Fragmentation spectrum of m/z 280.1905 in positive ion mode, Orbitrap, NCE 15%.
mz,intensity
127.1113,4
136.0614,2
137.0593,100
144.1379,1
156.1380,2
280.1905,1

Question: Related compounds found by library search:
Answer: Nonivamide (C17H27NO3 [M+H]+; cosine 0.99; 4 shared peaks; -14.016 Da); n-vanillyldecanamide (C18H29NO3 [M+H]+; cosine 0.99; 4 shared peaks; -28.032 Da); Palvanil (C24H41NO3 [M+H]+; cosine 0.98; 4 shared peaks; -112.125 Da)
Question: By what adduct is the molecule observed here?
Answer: [M+H]+
Question: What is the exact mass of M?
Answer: 279.1834
Question: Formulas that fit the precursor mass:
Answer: C14H27F2NS (0.0 ppm), C16H25NO3 (-0.8 ppm), C11H26ClN5O (+2.3 ppm), C10H26N5O2P (+2.9 ppm), C13H26FNO4 (-4.9 ppm); 7 CHNOPSFCl formulas within 5 ppm
Question: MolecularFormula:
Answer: C16H25NO3
Question: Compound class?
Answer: Benzenoids > Phenols
Question: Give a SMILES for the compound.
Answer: C(C)CCCCCC(=O)NCc1ccc(O)c(OC)c1
Question: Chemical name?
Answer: N-vanillyloctanamide
Question: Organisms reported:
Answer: Capsicum annuum
